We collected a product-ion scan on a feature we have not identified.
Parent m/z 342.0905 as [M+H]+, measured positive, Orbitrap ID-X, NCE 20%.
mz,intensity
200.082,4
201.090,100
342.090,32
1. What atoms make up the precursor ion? C17H16N3O3S+
2. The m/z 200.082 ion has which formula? C11H10N3O+
3. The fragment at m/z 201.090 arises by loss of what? C6H5O2S
4. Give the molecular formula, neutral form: C17H15N3O3S
5. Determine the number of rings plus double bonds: 12
6. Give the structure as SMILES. Cn1nc(-c2ccccc2NS(=O)(=O)c2ccccc2)ccc1=O
